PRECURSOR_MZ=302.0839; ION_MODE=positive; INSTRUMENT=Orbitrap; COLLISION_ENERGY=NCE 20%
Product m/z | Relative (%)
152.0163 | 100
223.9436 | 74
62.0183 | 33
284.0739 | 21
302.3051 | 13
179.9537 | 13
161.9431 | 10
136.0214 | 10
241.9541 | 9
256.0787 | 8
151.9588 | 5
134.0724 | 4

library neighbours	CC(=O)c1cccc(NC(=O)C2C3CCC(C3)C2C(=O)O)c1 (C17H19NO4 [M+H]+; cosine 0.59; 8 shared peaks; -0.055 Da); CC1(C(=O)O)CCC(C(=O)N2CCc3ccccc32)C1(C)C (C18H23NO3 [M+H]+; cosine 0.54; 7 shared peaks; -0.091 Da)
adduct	[M+H]+
neutral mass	301.0773
formula	C16H15NO3S
